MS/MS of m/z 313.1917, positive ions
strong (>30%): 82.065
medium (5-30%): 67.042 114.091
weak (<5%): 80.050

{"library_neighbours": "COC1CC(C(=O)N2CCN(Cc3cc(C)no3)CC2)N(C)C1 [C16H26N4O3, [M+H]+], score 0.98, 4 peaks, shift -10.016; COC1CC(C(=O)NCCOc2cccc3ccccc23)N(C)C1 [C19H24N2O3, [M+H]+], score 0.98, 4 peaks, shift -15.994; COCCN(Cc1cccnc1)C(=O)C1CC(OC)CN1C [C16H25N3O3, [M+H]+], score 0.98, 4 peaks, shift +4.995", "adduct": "[M+H]+", "candidate_formulas": "C12H24N8S (-0.1 ppm), C19H24N2O2 (+2.1 ppm), C9H25FN8OS (-3.8 ppm), C15H30ClFO3 (-7.5 ppm); 26 CHNOPSFCl formulas within 10 ppm", "formula": "C19H24N2O2", "smiles": "c1cccc2ccc(CCNC(=O)C3CC(OC)CN3C)cc12", "instrument": "Bruker timsTOF Pro 2", "collision_energy": "60 eV", "ccs": "172.5"}
